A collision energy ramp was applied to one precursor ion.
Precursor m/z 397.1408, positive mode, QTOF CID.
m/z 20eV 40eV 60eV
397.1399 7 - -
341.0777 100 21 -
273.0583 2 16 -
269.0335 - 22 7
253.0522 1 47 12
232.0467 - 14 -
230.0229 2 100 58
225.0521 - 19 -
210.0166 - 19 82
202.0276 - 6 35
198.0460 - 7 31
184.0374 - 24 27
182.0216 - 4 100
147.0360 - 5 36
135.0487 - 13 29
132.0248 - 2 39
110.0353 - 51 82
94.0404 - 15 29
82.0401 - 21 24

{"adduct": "[M+H]+", "fragments": "341.0777 C13H9F4N6O+; 110.0353 C4H4N3O+; 94.0404 C4H4N3+; 82.0401 C3H4N3+", "formula": "C17H16F4N6O", "smiles": "CC(C)(C)n1cc(NC(=O)c2nnn(-c3ccc(F)cc3)c2C(F)(F)F)cn1"}
